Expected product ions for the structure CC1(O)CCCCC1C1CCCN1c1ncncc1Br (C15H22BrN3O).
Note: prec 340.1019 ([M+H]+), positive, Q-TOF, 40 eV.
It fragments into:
Product m/z;I;Annotation
185.966;100;C5H5BrN3+
173.966;89;C4H5BrN3+
340.102;26;C15H23BrN3O+
244.008;23;C8H11BrN3O+
225.998;12;C8H9BrN3+
93.070;11;C7H9+
81.071;11;C6H9+
174.960;9;
